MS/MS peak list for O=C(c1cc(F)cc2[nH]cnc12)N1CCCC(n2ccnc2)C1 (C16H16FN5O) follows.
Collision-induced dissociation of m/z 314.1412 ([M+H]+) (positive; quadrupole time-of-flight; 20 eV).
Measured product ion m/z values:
**Intense [> 30 %]** 246.105 [C13H13FN3O+],314.142 [C16H17FN5O+],163.031 [C8H4FN2O+]
**Moderate [5–30 %]** 192.058 [C9H7FN3O+]
**Faint [≤ 5 %]** 231.068
CCS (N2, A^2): 169.3
